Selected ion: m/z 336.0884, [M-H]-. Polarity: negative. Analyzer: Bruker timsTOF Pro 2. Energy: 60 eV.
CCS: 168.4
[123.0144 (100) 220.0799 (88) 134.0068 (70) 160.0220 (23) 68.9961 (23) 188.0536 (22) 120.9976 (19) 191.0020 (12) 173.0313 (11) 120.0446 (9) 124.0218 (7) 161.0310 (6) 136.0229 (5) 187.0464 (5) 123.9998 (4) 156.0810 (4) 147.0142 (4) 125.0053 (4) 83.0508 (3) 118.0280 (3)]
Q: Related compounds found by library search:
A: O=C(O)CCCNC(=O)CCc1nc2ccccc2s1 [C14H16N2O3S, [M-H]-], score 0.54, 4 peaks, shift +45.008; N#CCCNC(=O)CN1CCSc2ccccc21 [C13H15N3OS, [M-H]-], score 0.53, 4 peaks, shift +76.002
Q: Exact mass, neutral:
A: 337.0959
Q: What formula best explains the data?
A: C14H18F3NO3S
Q: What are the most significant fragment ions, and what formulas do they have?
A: 220.0799 C12H14NOS-, 188.0536 C11H10NS-, 134.0068 C7H4NS-, 123.0144 C6H5NS-, 68.9961 CF3-
Q: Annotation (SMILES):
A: O=S(c1ccccc1NCC1(CO)CCOCC1)C(F)(F)F
Q: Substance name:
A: (4-{[(2-trifluoromethanesulfinylphenyl)amino]methyl}oxan-4-yl)methanol
